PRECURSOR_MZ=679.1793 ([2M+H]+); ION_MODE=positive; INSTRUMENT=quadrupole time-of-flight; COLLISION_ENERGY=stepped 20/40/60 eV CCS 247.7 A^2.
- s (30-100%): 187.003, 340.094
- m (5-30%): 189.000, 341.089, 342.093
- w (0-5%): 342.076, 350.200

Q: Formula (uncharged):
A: C15H15F2N3O2S
Q: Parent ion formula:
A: C30H31F4N6O4S2+
Q: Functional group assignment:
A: amide; thioether; benzene ring; pyrrolidine
Q: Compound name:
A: 5-(1-{4-[(difluoromethyl)sulfanyl]benzoyl}pyrrolidin-3-yl)-3-methyl-1,2,4-oxadiazole
Q: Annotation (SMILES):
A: Cc1noc(C2CCN(C(=O)c3ccc(SC(F)F)cc3)C2)n1
